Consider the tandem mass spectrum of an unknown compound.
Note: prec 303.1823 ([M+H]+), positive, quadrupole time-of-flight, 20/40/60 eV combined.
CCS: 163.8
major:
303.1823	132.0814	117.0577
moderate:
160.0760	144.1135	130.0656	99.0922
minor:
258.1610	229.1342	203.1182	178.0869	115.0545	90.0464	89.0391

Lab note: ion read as [M+H]+, so M = 303.1823 - 1.0073 = 302.1750 Da.
Against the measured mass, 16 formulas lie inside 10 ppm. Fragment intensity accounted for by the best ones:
C9H22N10S +0.2 ppm, 72%
C16H22N4O2 +2.5 ppm, 100%
C9H19FN10O +7.6 ppm, 93%
C11H20F2N8 -9.5 ppm, 70%
Fragments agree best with C16H22N4O2, which has 8 rings plus double bonds and a +2.5 ppm error.
What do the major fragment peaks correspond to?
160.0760 C10H10NO+, loss of C6H13N3O
144.1135 C6H14N3O+, loss of C10H9NO
132.0814 C9H10N+, loss of C7H13N3O2
117.0577 C8H7N+, loss of C8H16N3O2
99.0922 C5H11N2+, loss of C11H12N2O2
Pieces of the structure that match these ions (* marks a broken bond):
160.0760 *C(=O)C1CCCc2cccnc21
144.1135 *N1CCN(CC(N)=O)CC1
132.0814 *C1CCCc2cccnc21
117.0577 *CCCc1cccnc1*
Output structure NC(=O)CN1CCN(C(=O)C2CCCc3cccnc32)CC1, formula C16H22N4O2.
